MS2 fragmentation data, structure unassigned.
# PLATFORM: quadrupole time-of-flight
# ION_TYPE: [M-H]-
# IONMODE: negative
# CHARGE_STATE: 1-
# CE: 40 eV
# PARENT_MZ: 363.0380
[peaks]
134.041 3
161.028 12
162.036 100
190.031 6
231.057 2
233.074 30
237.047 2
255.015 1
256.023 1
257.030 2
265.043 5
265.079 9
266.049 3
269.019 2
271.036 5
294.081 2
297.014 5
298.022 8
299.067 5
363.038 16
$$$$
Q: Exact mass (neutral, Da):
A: 364.0449
Q: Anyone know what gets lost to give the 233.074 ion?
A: C5H3ClS
Q: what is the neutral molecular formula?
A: C17H14ClFN2O2S
Q: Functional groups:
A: amide; benzene ring; pyridine; thiophene; aryl fluoride; aryl chloride
Q: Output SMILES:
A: CCN(Cc1ccc(Cl)s1)C(=O)c1cc(=O)[nH]c2cc(F)ccc12
